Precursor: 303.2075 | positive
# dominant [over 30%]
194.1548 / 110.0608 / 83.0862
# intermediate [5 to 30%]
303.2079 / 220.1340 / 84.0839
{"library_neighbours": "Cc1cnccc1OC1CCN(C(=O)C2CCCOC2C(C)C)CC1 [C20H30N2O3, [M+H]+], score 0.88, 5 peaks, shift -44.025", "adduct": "[M+H]+", "neutral_mass": "302.1994", "formula": "C18H26N2O2", "fragments": "194.1548 C12H20NO+, 110.0608 C6H8NO+, 83.0862 C6H11+", "smiles": "c1(C)cnccc1OC1CCN(C(=O)C(C)(C)C2CC2)CC1", "instrument": "Bruker timsTOF Pro 2", "collision_energy": "stepped 20/40/60 eV", "ccs": "182.5"}
